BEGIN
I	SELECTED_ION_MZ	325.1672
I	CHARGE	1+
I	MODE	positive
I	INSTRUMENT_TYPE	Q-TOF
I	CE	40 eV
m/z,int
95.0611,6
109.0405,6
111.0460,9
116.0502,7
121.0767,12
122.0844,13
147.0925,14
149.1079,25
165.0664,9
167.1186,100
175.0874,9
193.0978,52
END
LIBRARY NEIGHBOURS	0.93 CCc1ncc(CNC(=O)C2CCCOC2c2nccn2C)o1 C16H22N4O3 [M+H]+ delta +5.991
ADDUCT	[M+H]+
FORMULA	C18H20N4O2
PRECURSOR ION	C18H21N4O2+
FRAGMENTS	193.0978 C10H13N2O2+; 175.0874 C10H11N2O+; 167.1186 C9H15N2O+; 149.1079 C9H13N2+; 147.0925 C9H11N2+; 122.0844 C7H10N2+; 121.0767 C7H9N2+; 111.0460 C6H7O2+
SMILES	Cn1ccnc1C1OCCCC1C(=O)NCc1cccc(C#N)c1
